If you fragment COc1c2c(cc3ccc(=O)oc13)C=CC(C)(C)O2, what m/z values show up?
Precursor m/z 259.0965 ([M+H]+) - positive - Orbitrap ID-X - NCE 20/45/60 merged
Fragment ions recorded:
TALL (over 30%): m/z 259.097 [C15H15O4+]
MEDIUM (5 to 30%): m/z 244.073 [C14H12O4+] / 243.065 [C14H11O4+] / 229.050 [C13H9O4+] / 128.062 [C10H8+]
SHORT (up to 5%): m/z 227.070 [C14H11O3+] / 226.063 [C14H10O3+] / 201.055 [C12H9O3+] / 197.060 [C13H9O2+] / 183.044 [C12H7O2+] / 173.060 [C11H9O2+] / 171.080 [C12H11O+] / 155.049 [C11H7O+] / 145.065 / 143.085 / 141.070
